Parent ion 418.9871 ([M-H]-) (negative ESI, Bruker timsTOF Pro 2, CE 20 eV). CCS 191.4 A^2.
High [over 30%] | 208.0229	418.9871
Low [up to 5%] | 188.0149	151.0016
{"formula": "C18H14BrFN2O2S", "smiles": "Cc1cc(NC(=O)Cn2c(-c3ccc(F)cc3)csc2=O)ccc1Br"}
